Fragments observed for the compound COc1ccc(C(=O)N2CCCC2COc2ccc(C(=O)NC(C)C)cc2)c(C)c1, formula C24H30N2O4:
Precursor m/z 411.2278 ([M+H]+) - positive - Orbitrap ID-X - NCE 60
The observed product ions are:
{"peaks": [[91.054,3,"C7H7+"],[121.064,8,"C8H9O+"],[149.059,100,"C9H9O2+"],[232.133,92,"C14H18NO2+"],[326.133,3]]}
